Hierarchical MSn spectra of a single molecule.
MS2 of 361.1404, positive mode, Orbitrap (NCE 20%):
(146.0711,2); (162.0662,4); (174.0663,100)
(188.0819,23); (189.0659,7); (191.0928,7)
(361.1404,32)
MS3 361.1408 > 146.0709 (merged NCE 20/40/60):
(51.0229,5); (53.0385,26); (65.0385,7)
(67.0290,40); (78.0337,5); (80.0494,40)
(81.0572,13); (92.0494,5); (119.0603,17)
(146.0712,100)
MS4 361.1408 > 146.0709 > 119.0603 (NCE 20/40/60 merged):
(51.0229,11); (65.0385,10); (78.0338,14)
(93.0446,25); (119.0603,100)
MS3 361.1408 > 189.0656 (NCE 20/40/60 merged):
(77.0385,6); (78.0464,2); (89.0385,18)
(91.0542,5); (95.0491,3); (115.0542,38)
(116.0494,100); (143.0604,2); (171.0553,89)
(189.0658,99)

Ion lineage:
C19H17N6O2+ -(C11H9N3O2)-> C8H8N3+ -(CHN)-> C7H7N2+
adduct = [M+H]+
formula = C19H16N6O2
name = 7-[(3-phenyl-1H-pyrazol-5-yl)carbonyl]-5,6,7,8-tetrahydropyrazolo[1,5-a]pyrido[4,3-d]pyrimidin-9(1H)-one
smiles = n1c2c(c(=O)n3[nH]ccc13)CN(C(=O)c1cc(-c3ccccc3)n[nH]1)CC2
